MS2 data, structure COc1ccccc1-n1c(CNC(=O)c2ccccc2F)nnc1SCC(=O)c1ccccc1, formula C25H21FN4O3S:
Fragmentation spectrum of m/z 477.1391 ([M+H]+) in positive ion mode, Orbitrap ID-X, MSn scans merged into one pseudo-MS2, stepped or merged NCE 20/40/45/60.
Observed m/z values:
**big peaks (>30%)** 188.082 [C10H10N3O+]; 160.087 [C9H10N3+]; 123.035; 123.024 [C7H4FO+]; 120.044 [C7H6NO+]; 113.040; 105.033 [C7H5O+]; 77.039 [C6H5+]; 75.023 [C6H3+]; 74.015; 65.039 [C5H5+]; 51.023
**mid-size peaks (5-30%)** 119.060; 95.049 [C6H7O+]; 95.029 [C6H4F+]; 91.054 [C7H7+]
